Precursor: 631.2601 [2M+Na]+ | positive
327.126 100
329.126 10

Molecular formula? C15H20N4OS
Write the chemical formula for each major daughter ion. 327.126 C15H20N4NaOS+
Instrument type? Bruker timsTOF Pro 2
Energy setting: 20/40/60 eV combined
Collision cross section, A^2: 244.3
